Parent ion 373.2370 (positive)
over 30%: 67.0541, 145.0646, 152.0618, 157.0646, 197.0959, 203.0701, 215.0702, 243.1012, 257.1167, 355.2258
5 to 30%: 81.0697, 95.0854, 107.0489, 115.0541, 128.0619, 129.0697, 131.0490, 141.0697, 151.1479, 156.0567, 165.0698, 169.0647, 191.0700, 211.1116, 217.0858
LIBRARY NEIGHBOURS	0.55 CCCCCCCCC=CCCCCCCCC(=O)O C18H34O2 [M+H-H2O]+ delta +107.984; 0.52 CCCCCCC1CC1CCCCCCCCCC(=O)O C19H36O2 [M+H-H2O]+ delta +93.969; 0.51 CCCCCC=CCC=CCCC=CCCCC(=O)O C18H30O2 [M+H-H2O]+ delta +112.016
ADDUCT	[M+H-H2O]+
CANDIDATE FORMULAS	C13H32F2N6O5 (+0.2 ppm), C23H34O5 (-0.9 ppm), C16H34N6O3S (-2.6 ppm), C14H33F3N6OS (+3.6 ppm); 17 CHNOPSFCl formulas within 5 ppm
FORMULA	C23H34O5
PRECURSOR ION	C23H33O4+
FRAGMENTS	355.2258 C23H31O3+, 243.1012 C15H15O3+, 197.0959 C14H13O+, 157.0646 C11H9O+, 145.0646 C10H9O+
NEUTRAL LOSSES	H2O (water) to 355.2258
CLASS	Benzenoids > Benzene and substituted derivatives > Phenoxyacetic acid derivatives
GROUPS	carboxylic acid; alcohol; benzene ring
SMILES	CCCCCC(O)CCC1C(O)CC2Cc3c(cccc3OCC(=O)O)CC21
NAME	Treprostinil
INSTRUMENT	Orbitrap ID-X, MSn scans merged into one pseudo-MS2
COLLISION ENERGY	stepped or merged NCE 15/20/40/60
